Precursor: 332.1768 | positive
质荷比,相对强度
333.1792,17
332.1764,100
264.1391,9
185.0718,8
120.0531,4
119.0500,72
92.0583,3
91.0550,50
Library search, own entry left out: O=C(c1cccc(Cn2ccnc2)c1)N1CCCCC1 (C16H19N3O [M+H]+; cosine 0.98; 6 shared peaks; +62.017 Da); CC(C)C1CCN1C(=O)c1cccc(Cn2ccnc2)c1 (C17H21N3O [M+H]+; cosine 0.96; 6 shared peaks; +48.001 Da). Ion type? [M+H]+. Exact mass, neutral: 331.1685. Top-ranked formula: C21H21N3O. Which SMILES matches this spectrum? O=C(c1cccc(Cn2ccnc2)c1)N1CCC(c2ccccc2)C1. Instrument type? Bruker timsTOF Pro 2. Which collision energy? stepped 20/40/60 eV. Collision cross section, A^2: 189.1.
